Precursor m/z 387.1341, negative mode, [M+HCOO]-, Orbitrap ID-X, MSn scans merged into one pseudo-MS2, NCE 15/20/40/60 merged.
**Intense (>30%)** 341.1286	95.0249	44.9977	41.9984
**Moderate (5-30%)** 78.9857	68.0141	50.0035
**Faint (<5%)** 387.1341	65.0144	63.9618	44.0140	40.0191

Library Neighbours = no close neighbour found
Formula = C14H22N4O4S
Neutral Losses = CH2O2 (formic acid from the adduct) to 341.1286
Smiles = CN(CC(=O)NC1CCC(Oc2ncccn2)CC1)S(C)(=O)=O
